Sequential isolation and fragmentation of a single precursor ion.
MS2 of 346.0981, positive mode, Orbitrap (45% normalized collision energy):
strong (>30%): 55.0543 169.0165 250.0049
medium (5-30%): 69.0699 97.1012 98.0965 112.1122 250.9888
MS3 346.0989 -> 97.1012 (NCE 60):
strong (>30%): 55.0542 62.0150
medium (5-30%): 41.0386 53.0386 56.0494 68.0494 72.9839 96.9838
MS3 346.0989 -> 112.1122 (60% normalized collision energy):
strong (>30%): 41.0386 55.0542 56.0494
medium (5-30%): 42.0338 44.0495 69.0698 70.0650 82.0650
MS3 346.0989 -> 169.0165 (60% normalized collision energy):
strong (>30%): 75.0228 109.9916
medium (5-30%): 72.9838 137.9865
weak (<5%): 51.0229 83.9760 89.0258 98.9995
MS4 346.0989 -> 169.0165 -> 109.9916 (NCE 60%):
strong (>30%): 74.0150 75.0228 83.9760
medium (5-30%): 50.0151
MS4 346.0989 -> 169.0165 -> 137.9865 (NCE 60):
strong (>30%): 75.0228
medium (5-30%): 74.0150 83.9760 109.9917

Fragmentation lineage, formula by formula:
C14H21ClN3O3S+ -(C7H8ClN3O3S)-> C7H13+
C14H21ClN3O3S+ -(C7H7ClN2O3S)-> C7H14N+
C14H21ClN3O3S+ -(C7H15NO2S)-> C7H6ClN2O+ -(CH3N2O)-> C6H3Cl+
C14H21ClN3O3S+ -(C7H15NO2S)-> C7H6ClN2O+ -(H3N2)-> C7H3ClO+
ADDUCT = [M+H]+
FORMULA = C14H20ClN3O3S
SMILES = CC1CCCC(C)N1NC(=O)c1ccc(Cl)c(S(N)(=O)=O)c1
NAME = clopamide
